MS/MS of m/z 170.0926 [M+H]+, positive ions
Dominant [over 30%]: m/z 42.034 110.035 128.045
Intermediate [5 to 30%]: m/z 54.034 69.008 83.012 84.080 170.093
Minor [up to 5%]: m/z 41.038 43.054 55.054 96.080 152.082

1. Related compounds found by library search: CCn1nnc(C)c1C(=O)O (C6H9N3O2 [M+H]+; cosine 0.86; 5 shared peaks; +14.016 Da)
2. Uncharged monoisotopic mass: 169.0851
3. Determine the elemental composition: C7H11N3O2
4. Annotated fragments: 128.045 C4H6N3O2+, 110.035 C4H4N3O+, 43.054 C3H7+
5. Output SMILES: Cc1c(C(=O)O)nnn1C(C)C
6. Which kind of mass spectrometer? Orbitrap ID-X
7. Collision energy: NCE 30
